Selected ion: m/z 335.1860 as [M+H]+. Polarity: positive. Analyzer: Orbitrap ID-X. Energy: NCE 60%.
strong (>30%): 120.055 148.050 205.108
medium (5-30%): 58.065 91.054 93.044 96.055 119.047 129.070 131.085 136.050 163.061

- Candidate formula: C20H22N4O
- Compound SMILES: CCCN(C(=O)c1ccc2nncn2c1)C1CCc2ccccc2C1
- Name: N-propyl-N-(1,2,3,4-tetrahydronaphthalen-2-yl)-[1,2,4]triazolo[4,3-a]pyridine-6-carboxamide
